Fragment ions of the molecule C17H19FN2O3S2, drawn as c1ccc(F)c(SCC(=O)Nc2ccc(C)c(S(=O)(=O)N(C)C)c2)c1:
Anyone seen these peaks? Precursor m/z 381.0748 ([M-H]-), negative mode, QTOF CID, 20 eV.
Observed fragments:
127.0027=4% C6H4FS-; 166.9978=3% C8H4FOS-; 214.0555=2% C9H12NO3S-; 253.0570=3% C15H11NOS-; 319.0590=7%; 333.0749=2%; 361.0692=100% C17H17N2O3S2-; 381.0755=23% C17H18FN2O3S2-
